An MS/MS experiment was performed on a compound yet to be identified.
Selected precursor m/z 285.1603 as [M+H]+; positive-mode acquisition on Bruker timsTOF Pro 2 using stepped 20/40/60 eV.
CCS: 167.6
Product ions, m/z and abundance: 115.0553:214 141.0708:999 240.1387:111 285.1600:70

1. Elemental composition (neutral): C17H20N2O2
2. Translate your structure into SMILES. COC1CC(C(N)=O)N(Cc2ccc3ccccc3c2)C1
3. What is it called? (2S,4S)-4-methoxy-1-[(naphthalen-2-yl)methyl]pyrrolidine-2-carboxamide
